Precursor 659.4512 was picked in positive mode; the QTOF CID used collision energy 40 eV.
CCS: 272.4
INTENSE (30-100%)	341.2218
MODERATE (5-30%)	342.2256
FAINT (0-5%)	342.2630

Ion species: [2M+Na]+
Which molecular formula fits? C19H30N2O2
How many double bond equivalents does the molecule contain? 6
